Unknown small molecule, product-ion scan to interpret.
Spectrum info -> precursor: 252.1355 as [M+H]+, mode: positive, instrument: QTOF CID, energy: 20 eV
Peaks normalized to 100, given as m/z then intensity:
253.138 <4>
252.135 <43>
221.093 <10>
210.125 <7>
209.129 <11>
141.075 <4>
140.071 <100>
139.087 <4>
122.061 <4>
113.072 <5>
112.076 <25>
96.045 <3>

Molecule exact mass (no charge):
251.1270
Identify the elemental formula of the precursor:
C12H18N3O3+
Major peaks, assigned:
221.093 C11H13N2O3+, 210.125 C10H16N3O2+, 209.129 C11H17N2O2+, 140.071 C7H10NO2+, 112.076 C6H10NO+
m/z 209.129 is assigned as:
C11H17N2O2+
What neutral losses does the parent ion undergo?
CH5N (methylamine) to 221.093, CHNO (isocyanic acid) to 209.129
Determine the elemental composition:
C12H17N3O3
What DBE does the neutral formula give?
6
Structural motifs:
amide, lactam
SMILES:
Cc1noc(C)c1NC(=O)C1CCN(C)C(=O)C1
